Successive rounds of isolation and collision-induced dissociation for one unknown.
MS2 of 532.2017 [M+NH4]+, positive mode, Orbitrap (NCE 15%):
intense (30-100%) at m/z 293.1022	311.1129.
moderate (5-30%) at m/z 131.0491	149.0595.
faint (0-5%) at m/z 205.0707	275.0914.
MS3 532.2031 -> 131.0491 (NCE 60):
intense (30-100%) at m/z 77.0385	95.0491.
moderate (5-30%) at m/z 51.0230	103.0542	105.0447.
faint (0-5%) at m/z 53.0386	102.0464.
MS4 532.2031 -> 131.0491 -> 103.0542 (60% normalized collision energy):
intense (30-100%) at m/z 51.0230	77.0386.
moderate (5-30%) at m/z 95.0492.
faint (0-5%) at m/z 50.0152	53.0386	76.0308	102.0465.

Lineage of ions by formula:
C23H34NO13+ -(C14H27NO12)-> C9H7O+ -(CO)-> C8H7+
Chemical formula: C23H30O13
Molecular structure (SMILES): CC(=O)OC1C(CO)OC(CO)(OC2OC(COC(=O)C=Cc3ccccc3)C(O)C(O)C2O)C1O
